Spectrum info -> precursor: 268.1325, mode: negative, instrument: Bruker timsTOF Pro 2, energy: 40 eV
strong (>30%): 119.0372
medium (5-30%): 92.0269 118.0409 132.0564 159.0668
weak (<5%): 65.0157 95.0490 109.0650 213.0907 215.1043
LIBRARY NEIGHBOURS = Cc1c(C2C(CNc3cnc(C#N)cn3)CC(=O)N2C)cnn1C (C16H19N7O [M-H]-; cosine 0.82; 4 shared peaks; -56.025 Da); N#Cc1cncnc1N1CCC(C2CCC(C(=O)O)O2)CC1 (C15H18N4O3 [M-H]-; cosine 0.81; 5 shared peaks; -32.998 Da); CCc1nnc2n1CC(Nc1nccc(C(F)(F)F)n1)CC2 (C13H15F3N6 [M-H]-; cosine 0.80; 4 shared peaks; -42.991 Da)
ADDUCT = [M-H]-
NEUTRAL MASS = 269.1389
FORMULA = C13H15N7
FRAGMENTS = 159.0668 C8H7N4-; 132.0564 C7H6N3-; 119.0372 C5H3N4-; 118.0409 C6H4N3-; 92.0269 C4H2N3-
SMILES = CCc1nc2n(n1)CC(Nc1nccnc1C#N)CC2
